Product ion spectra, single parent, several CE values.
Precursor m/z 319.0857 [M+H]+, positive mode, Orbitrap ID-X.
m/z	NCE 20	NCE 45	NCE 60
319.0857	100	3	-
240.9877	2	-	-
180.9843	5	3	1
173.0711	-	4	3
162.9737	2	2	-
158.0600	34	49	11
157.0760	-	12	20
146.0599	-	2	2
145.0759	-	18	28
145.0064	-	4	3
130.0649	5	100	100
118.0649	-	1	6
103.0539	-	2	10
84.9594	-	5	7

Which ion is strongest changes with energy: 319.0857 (C14H15N4O3S+) at the low end, 130.0649 (C9H8N+) at the high end.
formula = C14H14N4O3S
smiles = c1(-c2ncccc2CNS(=O)(=O)c2cnn(C)c2)ccco1
